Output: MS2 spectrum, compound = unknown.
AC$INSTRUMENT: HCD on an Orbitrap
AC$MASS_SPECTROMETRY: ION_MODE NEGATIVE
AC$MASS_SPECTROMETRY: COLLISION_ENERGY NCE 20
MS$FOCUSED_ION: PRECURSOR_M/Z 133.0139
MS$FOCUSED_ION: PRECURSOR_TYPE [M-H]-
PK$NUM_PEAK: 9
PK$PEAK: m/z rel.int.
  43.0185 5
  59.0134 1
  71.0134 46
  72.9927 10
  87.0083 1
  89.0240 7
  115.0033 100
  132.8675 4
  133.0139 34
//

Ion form [M-H]-; neutral M computed as 133.0139 + 1.0073 = 134.0212.
One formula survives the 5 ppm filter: C4H6O5, -2.6 ppm off, RDBE 2.
Explaining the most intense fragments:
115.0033 C4H3O4-, loss of water (H2O)
89.0240 C3H5O3-, loss of carbon dioxide (CO2)
72.9927 C2HO3-, loss of acetic acid (C2H4O2)
71.0134 C3H3O2-, loss of CH2O3
43.0185 C2H3O-, loss of C2H2O4
The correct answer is malic acid, C4H6O5, SMILES O=C(O)CC(O)C(=O)O.
Chemical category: Hydroxy acids and derivatives / Beta hydroxy acids and derivatives
Organisms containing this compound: Vaccinium macrocarpon, Caenorhabditis elegans, Rheum rhabarbarum and 23 more
